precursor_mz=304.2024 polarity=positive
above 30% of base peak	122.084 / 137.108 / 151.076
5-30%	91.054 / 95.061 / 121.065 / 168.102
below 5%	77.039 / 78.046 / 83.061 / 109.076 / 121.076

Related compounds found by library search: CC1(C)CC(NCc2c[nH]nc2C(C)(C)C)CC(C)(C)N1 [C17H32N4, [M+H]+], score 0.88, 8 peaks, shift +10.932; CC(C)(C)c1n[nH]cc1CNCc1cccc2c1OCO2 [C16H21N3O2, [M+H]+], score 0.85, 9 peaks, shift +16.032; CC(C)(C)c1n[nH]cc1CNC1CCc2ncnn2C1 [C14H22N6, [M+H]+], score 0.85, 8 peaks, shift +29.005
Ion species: [M+H]+
Candidate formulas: C10H25N9S (-0.8 ppm), C17H25N3O2 (+1.5 ppm), C15H30NO3P (-4.0 ppm), C12H26ClN7 (+4.3 ppm); 10 CHNOPSFCl formulas within 10 ppm
Proposed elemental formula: C17H25N3O2
Major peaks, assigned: 168.102 C9H14NO2+, 151.076 C9H11O2+, 137.108 C8H13N2+, 122.084 C7H10N2+, 121.076 C7H9N2+, 121.065 C8H9O+, 95.061 C5H7N2+, 91.054 C7H7+
Which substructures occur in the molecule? methoxy; secondary amine; benzene ring; pyrazole
Give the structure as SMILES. COc1ccc(OC)c(CNCc2c[nH]nc2C(C)(C)C)c1
MS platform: Bruker timsTOF Pro 2
Energy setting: 20/40/60 eV combined
Collision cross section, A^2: 177.1
